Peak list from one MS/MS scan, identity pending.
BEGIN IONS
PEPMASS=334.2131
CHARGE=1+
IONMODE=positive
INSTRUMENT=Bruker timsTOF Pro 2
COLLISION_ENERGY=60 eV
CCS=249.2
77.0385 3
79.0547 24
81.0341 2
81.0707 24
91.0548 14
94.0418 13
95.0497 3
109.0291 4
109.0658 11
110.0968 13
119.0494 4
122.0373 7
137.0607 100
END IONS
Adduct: [M+H]+
Neutral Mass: 333.2052
Fragments: 137.0607 C8H9O2+; 110.0968 C7H12N+; 91.0548 C7H7+; 81.0707 C6H9+; 79.0547 C6H7+
Formula: C18H27N3O3
Groups: amide, tertiary amine, piperidine, pyrrolidine, furan
Smiles: CC(C)c1occc1C(=O)N1CCC(N2CCCC2C(N)=O)CC1
